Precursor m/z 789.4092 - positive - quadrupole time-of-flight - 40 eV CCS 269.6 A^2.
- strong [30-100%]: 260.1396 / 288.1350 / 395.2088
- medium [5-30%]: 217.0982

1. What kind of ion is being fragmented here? [2M+H]+
2. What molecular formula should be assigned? C22H26N4O3
3. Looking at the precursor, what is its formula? C44H53N8O6+
4. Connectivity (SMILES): CC(NC(=O)C1CCCN(C(=O)c2ccncc2)C1)C(=O)NCc1ccccc1
